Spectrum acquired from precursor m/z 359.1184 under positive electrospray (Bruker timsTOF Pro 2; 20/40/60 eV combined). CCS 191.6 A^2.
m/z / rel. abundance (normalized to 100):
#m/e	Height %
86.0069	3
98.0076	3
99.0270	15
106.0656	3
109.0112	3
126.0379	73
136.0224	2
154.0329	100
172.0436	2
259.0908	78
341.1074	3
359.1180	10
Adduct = [M+H]+
Formula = C17H18N4O3S
Rdbe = 11
Groups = amide, imide, urea, benzene ring, thiazole
Smiles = c1cc(NC(=O)c2ncsc2C(C)C)ccc1CN1C(=O)CNC1=O
Name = N-{4-[(2,5-dioxoimidazolidin-1-yl)methyl]phenyl}-5-(propan-2-yl)-1,3-thiazole-4-carboxamide
